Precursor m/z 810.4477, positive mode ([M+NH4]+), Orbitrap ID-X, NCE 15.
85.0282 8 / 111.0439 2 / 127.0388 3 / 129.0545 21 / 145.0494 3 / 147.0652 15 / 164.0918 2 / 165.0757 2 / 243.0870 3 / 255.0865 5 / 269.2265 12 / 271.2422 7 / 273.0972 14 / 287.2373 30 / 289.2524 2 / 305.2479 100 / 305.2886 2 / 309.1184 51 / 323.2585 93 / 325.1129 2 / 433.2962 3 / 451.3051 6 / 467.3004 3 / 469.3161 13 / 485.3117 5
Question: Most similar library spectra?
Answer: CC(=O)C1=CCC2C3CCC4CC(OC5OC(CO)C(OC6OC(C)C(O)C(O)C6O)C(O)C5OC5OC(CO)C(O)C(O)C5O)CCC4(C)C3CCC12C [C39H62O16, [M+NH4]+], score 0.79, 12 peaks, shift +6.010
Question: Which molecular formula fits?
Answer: C38H64O17
Question: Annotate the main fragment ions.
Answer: 469.3161 C26H45O7+, 323.2585 C20H35O3+, 309.1184 C12H21O9+, 305.2479 C20H33O2+, 287.2373 C20H31O+, 273.0972 C12H17O7+, 147.0652 C6H11O4+, 129.0545 C6H9O3+
Question: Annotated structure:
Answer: CC1OC(OC2C(CO)OC(OC3CCC4(C)C5CCC(C)(C(CO)OC6OC(CO)C(O)C(O)C6O)CC5=CCC4C3(C)C)C(O)C2O)C(O)C(O)C1O
